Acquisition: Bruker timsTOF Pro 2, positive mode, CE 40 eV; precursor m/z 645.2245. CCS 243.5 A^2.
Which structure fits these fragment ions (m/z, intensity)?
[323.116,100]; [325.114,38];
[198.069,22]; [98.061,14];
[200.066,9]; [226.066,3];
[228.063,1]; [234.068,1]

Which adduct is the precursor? [2M+H]+
What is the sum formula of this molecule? C16H19ClN2O3
Report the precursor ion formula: C32H39Cl2N4O6+
Which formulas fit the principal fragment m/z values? 323.116 C16H20ClN2O3+; 198.069 C10H13ClNO+; 98.061 C5H8NO+
What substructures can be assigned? amide; lactam; benzene ring; morpholine; aryl chloride
Top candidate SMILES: O=C1CCCC(C(=O)N2CCOC(c3cccc(Cl)c3)C2)N1
Known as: (6R)-6-[2-(3-chlorophenyl)morpholine-4-carbonyl]piperidin-2-one
